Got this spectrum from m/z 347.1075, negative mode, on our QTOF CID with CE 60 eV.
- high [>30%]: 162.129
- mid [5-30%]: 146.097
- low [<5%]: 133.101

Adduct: [M-H]-
Neutral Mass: 348.1144
Formula: C17H20N2O4S
Smiles: c1cc(N(C)S(=O)(=O)c2cc(C(=O)O)ccn2)ccc1C(C)(C)C
